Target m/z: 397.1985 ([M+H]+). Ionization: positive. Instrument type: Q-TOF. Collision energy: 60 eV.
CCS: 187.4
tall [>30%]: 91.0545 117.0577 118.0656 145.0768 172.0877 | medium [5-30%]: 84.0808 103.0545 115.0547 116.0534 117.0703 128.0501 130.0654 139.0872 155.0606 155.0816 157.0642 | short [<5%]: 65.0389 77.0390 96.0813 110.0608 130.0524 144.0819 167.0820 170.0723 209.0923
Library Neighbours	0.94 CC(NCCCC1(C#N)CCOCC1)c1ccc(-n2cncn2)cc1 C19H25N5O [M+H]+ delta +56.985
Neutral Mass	396.1910
Formula	C20H24N6O3
Precursor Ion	C20H25N6O3+
Fragments	172.0877 C10H10N3+; 157.0642 C11H9O+; 139.0872 C7H11N2O+; 130.0654 C9H8N+; 118.0656 C8H8N+; 117.0577 C8H7N+; 103.0545 C8H7+; 91.0545 C7H7+
Smiles	CC(NC(=O)CCN1C(=O)NC2(CCCC2)C1=O)c1ccc(-n2cncn2)cc1
